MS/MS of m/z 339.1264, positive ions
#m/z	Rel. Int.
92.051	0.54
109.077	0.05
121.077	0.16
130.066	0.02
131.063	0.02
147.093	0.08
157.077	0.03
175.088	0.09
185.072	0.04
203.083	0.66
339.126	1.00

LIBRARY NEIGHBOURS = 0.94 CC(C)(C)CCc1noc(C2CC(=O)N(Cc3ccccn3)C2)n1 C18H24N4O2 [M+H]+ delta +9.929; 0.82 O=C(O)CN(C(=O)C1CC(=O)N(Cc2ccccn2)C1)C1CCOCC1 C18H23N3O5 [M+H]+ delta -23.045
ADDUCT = [M+H]+
NEUTRAL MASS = 338.1179
FORMULA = C18H15FN4O2
GROUPS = lactam, benzene ring, pyridine, aryl fluoride
NAME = 4-[3-(4-fluorophenyl)-1,2,4-oxadiazol-5-yl]-1-[(pyridin-2-yl)methyl]pyrrolidin-2-one
SMILES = O=C1CC(c2nc(-c3ccc(F)cc3)no2)CN1Cc1ccccn1
INSTRUMENT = Bruker timsTOF Pro 2
COLLISION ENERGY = 20/40/60 eV combined
